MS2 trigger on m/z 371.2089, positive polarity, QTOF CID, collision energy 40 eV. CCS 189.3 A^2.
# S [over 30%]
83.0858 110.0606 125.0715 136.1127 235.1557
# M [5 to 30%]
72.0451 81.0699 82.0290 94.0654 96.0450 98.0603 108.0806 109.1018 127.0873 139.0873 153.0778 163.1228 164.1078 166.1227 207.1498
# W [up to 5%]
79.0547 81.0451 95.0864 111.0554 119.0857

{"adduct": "[M+H]+", "neutral_mass": "370.2005", "precursor_ion": "C20H27N4O3+", "fragments": "235.1557 C12H19N4O+, 164.1078 C10H14NO+, 153.0778 C6H9N4O+, 136.1127 C9H14N+, 108.0806 C7H10N+, 83.0858 C6H11+, 81.0699 C6H9+, 72.0451 C3H6NO+", "formula": "C20H26N4O3", "rdbe": "10", "groups": "amide, methoxy, benzene ring", "smiles": "COc1ccc2c(c1)OCCN(C(=O)c1nnn(CC3CCCC3)c1C)C2", "name": "4-[1-(cyclopentylmethyl)-5-methyl-1H-1,2,3-triazole-4-carbonyl]-8-methoxy-2,3,4,5-tetrahydro-1,4-benzoxazepine"}
